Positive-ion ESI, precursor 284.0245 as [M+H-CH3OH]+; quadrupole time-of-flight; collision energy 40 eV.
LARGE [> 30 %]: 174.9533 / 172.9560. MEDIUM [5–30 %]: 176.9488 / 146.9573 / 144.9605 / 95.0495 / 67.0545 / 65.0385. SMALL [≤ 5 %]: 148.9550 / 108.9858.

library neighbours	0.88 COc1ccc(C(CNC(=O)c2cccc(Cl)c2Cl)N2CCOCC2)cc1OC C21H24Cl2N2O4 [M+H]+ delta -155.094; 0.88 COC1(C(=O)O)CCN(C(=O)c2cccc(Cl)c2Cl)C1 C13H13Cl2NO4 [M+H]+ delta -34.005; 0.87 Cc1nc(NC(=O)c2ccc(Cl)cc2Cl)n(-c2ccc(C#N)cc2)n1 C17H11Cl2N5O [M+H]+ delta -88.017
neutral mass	315.0429
candidate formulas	C15H10ClF4N (-1.1 ppm), C14H15Cl2NO3 (+1.7 ppm), C11H6FN9S (-5.2 ppm), C9H15ClFN3O4S (-6.8 ppm), C13H12ClF2N3S (+8.2 ppm); 69 CHNOPSFCl formulas within 10 ppm
formula	C14H15Cl2NO3
fragments	172.9560 C7H3Cl2O+; 144.9605 C6H3Cl2+; 67.0545 C5H7+
smiles	Clc1cccc(C(=O)NC(CC(=O)OC)C2CC2)c1Cl
